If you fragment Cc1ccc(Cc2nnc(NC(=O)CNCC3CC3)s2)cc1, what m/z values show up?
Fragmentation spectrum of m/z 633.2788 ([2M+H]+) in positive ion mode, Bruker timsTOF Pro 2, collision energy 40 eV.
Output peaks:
151.057 33
206.075 346
263.094 55
317.143 999
Ion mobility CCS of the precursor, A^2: 258.5
